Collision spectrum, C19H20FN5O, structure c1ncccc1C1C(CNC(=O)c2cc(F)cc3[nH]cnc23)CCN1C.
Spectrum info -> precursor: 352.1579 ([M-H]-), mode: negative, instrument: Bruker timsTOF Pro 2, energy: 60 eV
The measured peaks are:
Tall	135.036
Medium	115.030, 134.029, 218.074
Short	88.019, 133.020, 160.032, 178.043, 190.043
Collision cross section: 183.9
